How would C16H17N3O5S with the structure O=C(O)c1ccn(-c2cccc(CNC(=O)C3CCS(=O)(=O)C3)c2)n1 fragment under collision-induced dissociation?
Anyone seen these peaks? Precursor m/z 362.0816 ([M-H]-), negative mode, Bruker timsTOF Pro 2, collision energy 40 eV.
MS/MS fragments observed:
| idx | m/z | INTENSITY |
| ---: | ---: | ---: |
| 1 | 252.1151 | 100 |
| 2 | 226.0986 | 58 |
| 3 | 90.9864 | 50 |
| 4 | 254.1314 | 28 |
| 5 | 198.0686 | 23 |
| 6 | 170.0721 | 13 |
| 7 | 143.0628 | 10 |
| 8 | 318.0914 | 8 |
| 9 | 172.0878 | 6 |
| 10 | 63.9626 | 5 |
| 11 | 175.0857 | 4 |
| 12 | 156.0684 | 4 |
| 13 | 184.0873 | 3 |
| 14 | 64.9702 | 3 |
| 15 | 155.0619 | 3 |
| 16 | 147.0567 | 2 |
Ion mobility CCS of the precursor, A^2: 194.0
